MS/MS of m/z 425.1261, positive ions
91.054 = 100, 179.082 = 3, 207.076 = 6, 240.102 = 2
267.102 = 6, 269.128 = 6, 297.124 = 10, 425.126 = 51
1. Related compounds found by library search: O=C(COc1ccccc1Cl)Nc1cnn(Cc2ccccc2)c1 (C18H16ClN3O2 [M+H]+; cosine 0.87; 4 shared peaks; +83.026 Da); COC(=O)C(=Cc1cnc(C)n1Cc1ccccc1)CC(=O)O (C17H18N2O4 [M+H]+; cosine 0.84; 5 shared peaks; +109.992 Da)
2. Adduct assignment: [M+H]+
3. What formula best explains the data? C23H21ClN2O4
4. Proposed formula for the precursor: C23H22ClN2O4+
5. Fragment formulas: 297.124 C17H17N2O3+; 269.128 C16H17N2O2+; 207.076 C10H11N2O3+; 179.082 C9H11N2O2+; 91.054 C7H7+
6. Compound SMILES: COc1cccc(C=NNC(=O)COc2ccc(Cl)cc2)c1OCc1ccccc1
7. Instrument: Orbitrap ID-X
8. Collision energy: NCE 20%
